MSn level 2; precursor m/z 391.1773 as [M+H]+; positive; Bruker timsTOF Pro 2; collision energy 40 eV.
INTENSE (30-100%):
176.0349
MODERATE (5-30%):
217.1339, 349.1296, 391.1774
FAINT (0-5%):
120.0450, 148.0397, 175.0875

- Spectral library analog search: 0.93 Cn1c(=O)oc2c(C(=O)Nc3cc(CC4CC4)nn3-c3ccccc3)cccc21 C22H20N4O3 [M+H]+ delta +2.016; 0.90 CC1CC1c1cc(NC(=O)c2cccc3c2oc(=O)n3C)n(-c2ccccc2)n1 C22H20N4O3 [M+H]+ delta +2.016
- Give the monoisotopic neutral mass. 390.1692
- Formula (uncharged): C22H22N4O3
- Annotation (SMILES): Cc1ccc(-n2nc(C(C)C)cc2NC(=O)c2cccc3c2oc(=O)n3C)cc1
